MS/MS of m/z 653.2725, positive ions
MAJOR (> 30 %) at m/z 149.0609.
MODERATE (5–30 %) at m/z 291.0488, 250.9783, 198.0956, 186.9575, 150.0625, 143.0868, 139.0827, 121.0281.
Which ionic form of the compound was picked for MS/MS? [2M+Na]+
Monoisotopic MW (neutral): 315.1405
Which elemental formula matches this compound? C17H21N3OS
Elemental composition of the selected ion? C34H42N6NaO2S2+
Tentative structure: CCSc1ccc(C(C)NC(=O)NCc2ccncc2)cc1
MS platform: Bruker timsTOF Pro 2
Energy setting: 60 eV
Collision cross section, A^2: 248.4
